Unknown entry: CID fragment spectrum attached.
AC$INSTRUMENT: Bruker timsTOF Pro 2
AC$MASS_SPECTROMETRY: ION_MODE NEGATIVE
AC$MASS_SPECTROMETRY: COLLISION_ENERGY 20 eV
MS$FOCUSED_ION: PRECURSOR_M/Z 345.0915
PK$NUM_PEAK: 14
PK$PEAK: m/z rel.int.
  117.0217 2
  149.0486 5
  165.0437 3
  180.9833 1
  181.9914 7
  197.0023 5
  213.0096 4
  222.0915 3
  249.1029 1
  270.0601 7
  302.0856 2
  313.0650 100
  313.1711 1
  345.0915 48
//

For [M-H]- the neutral molecule weighs 345.0915 + 1.0073 = 346.0988.
Candidates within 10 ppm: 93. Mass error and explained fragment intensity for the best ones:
C17H18N2O4S +0.1 ppm, 99%
C10H18N8O2S2 -1.8 ppm, 99%
C16H16FN4O2P -2.1 ppm, 99%
Fragment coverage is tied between C17H18N2O4S and C10H18N8O2S2; the assignment is C17H18N2O4S (+0.1 ppm, RDBE 10).
Peak-by-peak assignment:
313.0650 C16H13N2O3S-, loss of methanol (CH4O)
270.0601 C15H12NO2S-, loss of C2H5NO2
213.0096 C8H7NO4S-, loss of C9H10N
197.0023 C7H5N2O3S-, loss of C10H12O
181.9914 C7H4NO3S-, loss of C10H13NO
149.0486 C8H7NO2-, loss of C9H10NO2S
Fragment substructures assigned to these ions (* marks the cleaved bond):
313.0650 *C(=O)Nc1ccc(S(=O)(=O)NCC2Cc3ccccc32)cc1
270.0601 *c1ccc(S(=O)(=O)NCC2Cc3ccccc32)cc1
213.0096 *S(=O)(=O)c1ccc(NC(=O)OC)cc1
197.0023 *NS(=O)(=O)c1ccc(NC(*)=O)cc1
ID: COC(=O)Nc1ccc(S(=O)(=O)NCC2Cc3ccccc32)cc1  FORMULA: C17H18N2O4S
